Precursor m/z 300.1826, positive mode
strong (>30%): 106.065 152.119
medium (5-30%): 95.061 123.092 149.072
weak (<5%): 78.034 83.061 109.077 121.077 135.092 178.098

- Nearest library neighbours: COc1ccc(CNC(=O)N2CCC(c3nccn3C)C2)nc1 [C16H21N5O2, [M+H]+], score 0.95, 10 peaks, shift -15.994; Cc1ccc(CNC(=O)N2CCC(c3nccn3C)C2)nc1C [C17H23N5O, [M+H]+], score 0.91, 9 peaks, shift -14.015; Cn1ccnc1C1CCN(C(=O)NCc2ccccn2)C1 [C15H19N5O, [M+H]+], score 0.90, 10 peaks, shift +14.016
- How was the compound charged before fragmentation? [M+H]+
- Give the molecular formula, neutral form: C16H21N5O
- Which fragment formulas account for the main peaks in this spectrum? 178.098 C9H12N3O+; 152.119 C8H14N3+; 149.072 C8H9N2O+; 123.092 C7H11N2+; 106.065 C7H8N+; 95.061 C5H7N2+; 83.061 C4H7N2+; 78.034 C5H4N+
- Propose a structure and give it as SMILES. CC(NC(=O)N1CCC(c2nccn2C)C1)c1ccccn1
- Instrument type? Bruker timsTOF Pro 2
- Energy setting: 40 eV
- Collision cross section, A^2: 170.8
